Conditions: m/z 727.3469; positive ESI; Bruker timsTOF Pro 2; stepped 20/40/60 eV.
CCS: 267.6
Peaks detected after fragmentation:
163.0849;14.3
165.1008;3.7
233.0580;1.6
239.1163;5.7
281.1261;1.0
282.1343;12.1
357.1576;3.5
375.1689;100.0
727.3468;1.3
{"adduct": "[2M+Na]+", "formula": "C21H24N2O3", "groups": "amide, benzene ring, piperidine", "name": "2-[1-(2-phenoxy-2-phenylacetyl)piperidin-4-yl]acetamide", "smiles": "NC(=O)CC1CCN(C(=O)C(Oc2ccccc2)c2ccccc2)CC1"}
